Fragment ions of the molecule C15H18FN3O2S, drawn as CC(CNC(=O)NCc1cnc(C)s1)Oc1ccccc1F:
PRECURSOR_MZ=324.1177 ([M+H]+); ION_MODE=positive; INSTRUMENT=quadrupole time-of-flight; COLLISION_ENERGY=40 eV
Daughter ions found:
70.996=2
86.007=2
88.022=7
97.040=4
100.022=12
101.072=4
112.022=35
127.033=46
130.020=5
138.067=2
155.028=100
